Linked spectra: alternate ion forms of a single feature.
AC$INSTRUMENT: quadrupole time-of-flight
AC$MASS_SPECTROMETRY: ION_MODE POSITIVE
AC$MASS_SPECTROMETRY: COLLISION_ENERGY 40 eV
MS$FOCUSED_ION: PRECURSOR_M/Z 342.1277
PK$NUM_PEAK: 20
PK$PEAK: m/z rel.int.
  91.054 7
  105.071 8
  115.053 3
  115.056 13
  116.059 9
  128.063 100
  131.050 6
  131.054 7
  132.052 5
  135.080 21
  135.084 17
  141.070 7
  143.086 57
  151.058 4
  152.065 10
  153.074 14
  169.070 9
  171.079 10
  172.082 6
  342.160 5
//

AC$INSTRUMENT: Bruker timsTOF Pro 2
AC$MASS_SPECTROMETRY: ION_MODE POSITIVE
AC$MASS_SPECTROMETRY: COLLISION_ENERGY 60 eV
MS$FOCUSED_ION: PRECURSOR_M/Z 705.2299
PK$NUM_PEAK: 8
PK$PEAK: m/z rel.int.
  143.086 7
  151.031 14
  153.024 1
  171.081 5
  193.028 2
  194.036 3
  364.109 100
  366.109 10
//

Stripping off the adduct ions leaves 341.1204 from 342.1277 as [M+H]+; 341.1203 from 705.2299 as [2M+Na]+.
Molecular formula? C18H19N3O2S
Formula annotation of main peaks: from the [2M+Na]+ precursor, 364.109 C18H19N3NaO2S+, 151.031 C5H8N2NaS+
Structure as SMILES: O=C(NC(c1cc2ccccc2o1)C1CC1)N(C)Cc1nccs1
